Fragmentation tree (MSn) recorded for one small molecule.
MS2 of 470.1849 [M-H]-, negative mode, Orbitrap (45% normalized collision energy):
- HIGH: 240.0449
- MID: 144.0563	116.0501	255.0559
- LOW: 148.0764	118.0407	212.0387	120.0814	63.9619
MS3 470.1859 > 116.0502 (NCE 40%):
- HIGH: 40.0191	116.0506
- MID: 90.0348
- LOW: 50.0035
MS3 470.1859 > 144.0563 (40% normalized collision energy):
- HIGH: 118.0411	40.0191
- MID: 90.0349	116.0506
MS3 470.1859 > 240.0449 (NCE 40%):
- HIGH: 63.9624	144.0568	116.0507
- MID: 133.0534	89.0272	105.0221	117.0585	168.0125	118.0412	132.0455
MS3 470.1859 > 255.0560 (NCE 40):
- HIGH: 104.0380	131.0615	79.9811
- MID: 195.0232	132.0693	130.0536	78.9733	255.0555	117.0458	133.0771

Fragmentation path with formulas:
C23H28N5O4S- -(C15H22N4O4S)-> C8H6N-
C23H28N5O4S- -(C14H18N2O)-> C9H10N3O3S-
C23H28N5O4S- -(C14H17NO)-> C9H11N4O3S-
Suggest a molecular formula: C23H29N5O4S
Connectivity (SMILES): CCc1ccccc1NC(=O)C1CCCCN1S(=O)(=O)c1ccc2c(c1)nnn2CCOC
